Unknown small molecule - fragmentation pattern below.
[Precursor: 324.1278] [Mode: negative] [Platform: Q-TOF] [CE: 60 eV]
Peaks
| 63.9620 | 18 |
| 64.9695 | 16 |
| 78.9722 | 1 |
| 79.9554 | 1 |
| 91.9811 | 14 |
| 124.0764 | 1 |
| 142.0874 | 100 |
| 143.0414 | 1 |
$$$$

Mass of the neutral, [M-H]- basis: 324.1278 + 1.0073 = 325.1351 Da
Candidate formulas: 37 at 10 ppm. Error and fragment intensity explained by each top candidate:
C16H23NO4S +0.9 ppm, 100%
C13H24FNO5S -2.6 ppm, 100%
C10H24N5O3PS +4.1 ppm, 100%
C9H20FN7O3S +5.7 ppm, 100%
C13H27NO4S2 -9.5 ppm, 100%
Equal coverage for C16H23NO4S and C13H27NO4S2 in the MS/MS; the formula we report is C16H23NO4S (+0.9 ppm, RDBE 6).
Observed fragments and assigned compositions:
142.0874 C7H12NO2-, loss of C9H10O2S
91.9811 CH2NO2S-, loss of C15H20O2
64.9695 HO2S-, loss of C16H21NO2
63.9620 O2S-, loss of C16H22NO2
Substructure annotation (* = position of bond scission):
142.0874 *N1CCCC(CC(=O)O)C1
The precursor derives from 2-{1-[(4-ethylphenyl)methanesulfonyl]piperidin-3-yl}acetic acid (C16H23NO4S), SMILES CCc1ccc(CS(=O)(=O)N2CCCC(CC(=O)O)C2)cc1.
